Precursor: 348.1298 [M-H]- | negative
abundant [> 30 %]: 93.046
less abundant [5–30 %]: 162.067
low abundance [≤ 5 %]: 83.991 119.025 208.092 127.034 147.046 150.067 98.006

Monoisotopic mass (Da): 349.1373
Candidate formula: C16H20FN5OS
Elemental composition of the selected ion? C16H19FN5OS-
Assigned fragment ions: 162.067 C8H8N3O-
Assign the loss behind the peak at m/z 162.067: C8H11FN2S
How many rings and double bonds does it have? 9
Structural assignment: CN(CC1CC(F)CN1Cc1nccs1)C(=O)Nc1cccnc1
Which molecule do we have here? 3-{[(2S,4S)-4-fluoro-1-[(1,3-thiazol-2-yl)methyl]pyrrolidin-2-yl]methyl}-3-methyl-1-(pyridin-3-yl)urea
Instrument: Bruker timsTOF Pro 2
Collision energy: 40 eV
Collision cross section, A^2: 183.2
